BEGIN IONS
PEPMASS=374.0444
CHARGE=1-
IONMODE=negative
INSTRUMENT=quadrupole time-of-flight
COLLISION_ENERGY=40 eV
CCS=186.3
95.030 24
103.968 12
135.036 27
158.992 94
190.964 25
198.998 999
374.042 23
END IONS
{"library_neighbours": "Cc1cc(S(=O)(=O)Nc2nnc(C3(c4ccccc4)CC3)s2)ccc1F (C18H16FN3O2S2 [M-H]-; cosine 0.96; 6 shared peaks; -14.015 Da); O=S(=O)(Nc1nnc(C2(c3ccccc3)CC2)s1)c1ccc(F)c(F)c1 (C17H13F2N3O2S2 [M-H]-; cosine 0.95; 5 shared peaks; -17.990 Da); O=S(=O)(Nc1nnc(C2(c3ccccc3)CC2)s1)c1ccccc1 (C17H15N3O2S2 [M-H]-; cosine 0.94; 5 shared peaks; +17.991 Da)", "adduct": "[M-H]-", "neutral_mass": "375.0511", "candidate_formulas": "C9H16ClF2N7OS2 (+0.6 ppm), C17H14FN3O2S2 (+1.4 ppm), C13H15Cl2F4N3O (-3.1 ppm), C11H11ClFN7O5 (+6.0 ppm), C10H19FN3O5PS2 (+7.7 ppm); 160 CHNOPSFCl formulas within 10 ppm", "formula": "C17H14FN3O2S2", "smiles": "O=S(=O)(Nc1nnc(C2(c3ccccc3)CC2)s1)c1ccc(F)cc1"}
